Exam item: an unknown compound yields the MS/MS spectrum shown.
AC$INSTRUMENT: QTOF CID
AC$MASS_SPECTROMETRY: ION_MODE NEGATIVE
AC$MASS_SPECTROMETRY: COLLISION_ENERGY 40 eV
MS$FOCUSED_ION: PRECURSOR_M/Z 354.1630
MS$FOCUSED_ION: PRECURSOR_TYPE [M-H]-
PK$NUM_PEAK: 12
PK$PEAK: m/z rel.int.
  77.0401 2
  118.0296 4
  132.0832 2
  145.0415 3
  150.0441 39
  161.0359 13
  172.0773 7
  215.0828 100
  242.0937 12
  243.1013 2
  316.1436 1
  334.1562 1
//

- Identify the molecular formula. C20H22FN3O2
- Structure, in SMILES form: NC(=O)c1ccc(F)c(NC(=O)C2CCCN(Cc3ccccc3)C2)c1
